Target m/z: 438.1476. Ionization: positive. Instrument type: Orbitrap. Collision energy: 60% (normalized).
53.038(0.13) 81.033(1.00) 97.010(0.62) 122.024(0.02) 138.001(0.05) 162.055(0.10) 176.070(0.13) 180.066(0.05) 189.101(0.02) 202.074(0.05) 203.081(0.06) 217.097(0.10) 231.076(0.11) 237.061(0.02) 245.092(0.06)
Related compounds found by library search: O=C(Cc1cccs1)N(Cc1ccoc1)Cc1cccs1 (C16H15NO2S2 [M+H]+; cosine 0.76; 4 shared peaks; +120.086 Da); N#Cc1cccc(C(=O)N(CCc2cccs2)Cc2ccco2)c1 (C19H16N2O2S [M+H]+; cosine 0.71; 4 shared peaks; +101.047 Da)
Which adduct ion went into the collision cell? [M+H]+
What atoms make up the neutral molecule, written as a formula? C23H23N3O4S
Write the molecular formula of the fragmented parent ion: C23H24N3O4S+
Structural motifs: amide; methoxy; benzene ring; furan; thiophene; pyrazole
Inferred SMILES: n1(C)nc(-c2cc(OC)ccc2OC)cc1C(=O)N(Cc1ccsc1)Cc1ccco1
